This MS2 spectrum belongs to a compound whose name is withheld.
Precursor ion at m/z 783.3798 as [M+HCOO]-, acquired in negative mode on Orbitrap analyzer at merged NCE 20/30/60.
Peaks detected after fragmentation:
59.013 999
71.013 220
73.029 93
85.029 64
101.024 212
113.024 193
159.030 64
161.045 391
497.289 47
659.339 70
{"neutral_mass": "738.3827", "precursor_ion": "C39H59O16-", "fragments": "161.045 C6H9O5-; 71.013 C3H3O2-; 59.013 C2H3O2-", "formula": "C38H58O14", "rdbe": "10", "class": "Steroid lactones", "smiles": "OCC1OC(OC2C(C)OC(OC3CCC4(C)C(CCC5C4CCC4(C)C(C6=CC(=O)OC6)C(OC(C)=O)CC54O)C3)CC2OC)C(O)C(O)C1O", "name": "Urechitoxin", "main_family": "Apocynaceae"}
